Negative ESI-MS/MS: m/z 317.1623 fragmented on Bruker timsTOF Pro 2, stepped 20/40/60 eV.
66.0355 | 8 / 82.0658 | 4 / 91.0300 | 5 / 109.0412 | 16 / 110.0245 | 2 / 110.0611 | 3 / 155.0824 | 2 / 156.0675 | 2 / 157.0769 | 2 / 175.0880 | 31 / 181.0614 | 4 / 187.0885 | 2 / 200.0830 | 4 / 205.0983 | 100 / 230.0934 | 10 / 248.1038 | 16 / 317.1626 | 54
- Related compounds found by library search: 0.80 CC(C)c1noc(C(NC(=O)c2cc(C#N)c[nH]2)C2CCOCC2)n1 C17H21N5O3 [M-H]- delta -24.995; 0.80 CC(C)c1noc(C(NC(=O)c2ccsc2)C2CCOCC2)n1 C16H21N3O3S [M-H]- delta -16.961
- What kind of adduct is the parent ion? [M-H]-
- State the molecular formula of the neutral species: C16H22N4O3
- Identified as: N-[(oxan-4-yl)[3-(propan-2-yl)-1,2,4-oxadiazol-5-yl]methyl]-1H-pyrrole-2-carboxamide
- Tentative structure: CC(C)c1noc(C(NC(=O)c2ccc[nH]2)C2CCOCC2)n1
